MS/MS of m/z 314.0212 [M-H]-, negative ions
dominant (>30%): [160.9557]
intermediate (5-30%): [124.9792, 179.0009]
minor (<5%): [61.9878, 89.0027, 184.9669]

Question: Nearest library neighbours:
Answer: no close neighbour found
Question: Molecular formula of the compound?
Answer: C11H11Cl2N5O2
Question: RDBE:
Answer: 8
Question: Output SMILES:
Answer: Clc1cc(Cl)ccc1OCC(=O)Nc1nnn(CC)n1
Question: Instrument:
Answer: Orbitrap ID-X
Question: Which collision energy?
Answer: NCE 60%
